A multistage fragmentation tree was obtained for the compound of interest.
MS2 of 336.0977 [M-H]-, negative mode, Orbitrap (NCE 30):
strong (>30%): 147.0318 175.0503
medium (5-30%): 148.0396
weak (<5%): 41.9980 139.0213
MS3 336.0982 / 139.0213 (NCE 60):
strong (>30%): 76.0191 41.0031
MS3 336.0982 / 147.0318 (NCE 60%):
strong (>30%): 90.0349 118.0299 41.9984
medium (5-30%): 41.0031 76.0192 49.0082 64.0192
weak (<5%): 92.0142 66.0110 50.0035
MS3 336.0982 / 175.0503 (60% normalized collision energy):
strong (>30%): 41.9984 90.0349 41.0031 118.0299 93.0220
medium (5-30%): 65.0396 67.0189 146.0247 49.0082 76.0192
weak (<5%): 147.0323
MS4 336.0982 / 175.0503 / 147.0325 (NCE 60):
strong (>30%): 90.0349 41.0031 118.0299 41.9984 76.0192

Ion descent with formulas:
C18H14N3O4-, minus C10H9N2O2 gives C8H5NO2-
C18H14N3O4-, minus C9H7NO2 gives C9H7N2O2-, minus CH2N gives C8H5NO2-
{"formula": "C18H15N3O4", "smiles": "CC(=O)c1cccc(NC(=O)Cn2nc(-c3ccco3)ccc2=O)c1"}
